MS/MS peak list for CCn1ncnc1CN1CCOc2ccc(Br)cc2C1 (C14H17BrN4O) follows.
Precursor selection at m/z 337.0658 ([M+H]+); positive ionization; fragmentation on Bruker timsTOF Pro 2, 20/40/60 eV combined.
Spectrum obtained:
No.;MZ;RA
1;132.0578;101
2;134.0735;41
3;160.0764;33
4;184.9604;67
5;240.0025;999
6;337.0666;196
